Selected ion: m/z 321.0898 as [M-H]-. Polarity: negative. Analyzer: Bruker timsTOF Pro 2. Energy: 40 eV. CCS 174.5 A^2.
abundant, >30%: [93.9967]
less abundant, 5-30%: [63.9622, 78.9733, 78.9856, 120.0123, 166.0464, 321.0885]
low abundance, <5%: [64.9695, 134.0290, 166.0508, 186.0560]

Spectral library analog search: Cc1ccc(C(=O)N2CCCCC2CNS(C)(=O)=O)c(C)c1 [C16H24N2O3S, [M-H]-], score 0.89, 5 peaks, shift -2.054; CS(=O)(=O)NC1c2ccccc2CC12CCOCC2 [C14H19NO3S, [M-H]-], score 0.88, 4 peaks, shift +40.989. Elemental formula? C13H17F3N2O2S. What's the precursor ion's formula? C13H16F3N2O2S-. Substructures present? tertiary amine, sulfonamide, benzene ring, pyrrolidine, trifluoromethyl. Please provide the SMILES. CS(=O)(=O)NC1CCN(Cc2ccc(C(F)(F)F)cc2)C1.
